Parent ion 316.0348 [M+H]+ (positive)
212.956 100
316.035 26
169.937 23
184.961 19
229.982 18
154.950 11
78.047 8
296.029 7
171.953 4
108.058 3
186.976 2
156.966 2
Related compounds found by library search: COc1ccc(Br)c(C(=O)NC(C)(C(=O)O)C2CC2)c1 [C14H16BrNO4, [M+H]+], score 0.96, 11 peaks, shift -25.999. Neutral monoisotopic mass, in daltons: 315.0270. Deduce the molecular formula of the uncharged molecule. C13H15BrFNO2. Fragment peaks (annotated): 296.029 C13H15BrNO2+, 229.982 C8H9BrNO2+, 212.956 C8H6BrO2+. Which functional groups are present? amide, methoxy, benzene ring, aryl bromide. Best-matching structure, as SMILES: COc1ccc(Br)c(C(=O)NC2CCCC2F)c1. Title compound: 2-bromo-N-[(1R,2S)-2-fluorocyclopentyl]-5-methoxybenzamide. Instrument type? Bruker timsTOF Pro 2. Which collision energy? stepped 20/40/60 eV. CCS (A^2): 159.2.
